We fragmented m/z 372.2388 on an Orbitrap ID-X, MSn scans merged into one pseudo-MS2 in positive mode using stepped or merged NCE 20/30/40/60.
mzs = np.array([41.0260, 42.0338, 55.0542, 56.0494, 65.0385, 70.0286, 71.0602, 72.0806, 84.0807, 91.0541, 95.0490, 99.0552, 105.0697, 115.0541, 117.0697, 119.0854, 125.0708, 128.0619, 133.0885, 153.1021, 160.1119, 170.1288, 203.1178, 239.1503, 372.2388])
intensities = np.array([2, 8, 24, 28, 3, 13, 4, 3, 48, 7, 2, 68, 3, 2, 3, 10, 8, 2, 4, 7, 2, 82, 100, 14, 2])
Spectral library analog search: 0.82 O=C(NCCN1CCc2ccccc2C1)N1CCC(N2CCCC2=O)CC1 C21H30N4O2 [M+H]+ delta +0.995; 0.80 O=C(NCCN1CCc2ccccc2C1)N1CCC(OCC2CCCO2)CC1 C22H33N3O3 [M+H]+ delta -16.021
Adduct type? [M+H]+
Neutral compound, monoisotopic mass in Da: 371.2321
Formulas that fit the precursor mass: C20H29N5O2 (-1.6 ppm), C15H29F4N5O (+1.9 ppm), C15H32F3N5S (-4.1 ppm); 18 CHNOPSFCl formulas within 5 ppm
Give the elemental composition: C20H29N5O2
Can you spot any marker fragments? 84.0807 = tetrahydropyridinium (piperidine type)
Give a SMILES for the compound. O=C(NCCN1CCc2ccccc2C1)N1CCC(N2CCNC2=O)CC1
